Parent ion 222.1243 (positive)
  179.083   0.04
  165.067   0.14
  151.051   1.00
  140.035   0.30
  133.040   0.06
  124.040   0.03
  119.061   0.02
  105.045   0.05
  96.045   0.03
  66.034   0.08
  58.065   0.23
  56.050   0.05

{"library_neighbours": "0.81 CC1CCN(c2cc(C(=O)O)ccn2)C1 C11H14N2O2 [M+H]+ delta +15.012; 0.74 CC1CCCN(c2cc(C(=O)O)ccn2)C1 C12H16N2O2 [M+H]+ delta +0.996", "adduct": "[M+H]+", "formula": "C11H15N3O2", "fragments": "165.067 C8H9N2O2+, 151.051 C7H7N2O2+, 133.040 C7H5N2O+, 66.034 C4H4N+, 58.065 C3H8N+", "groups": "carboxylic acid; secondary amine; pyridine", "smiles": "N1CCCN(c2cc(C(=O)O)ccn2)CC1", "instrument": "Orbitrap ID-X", "collision_energy": "60% (normalized)"}
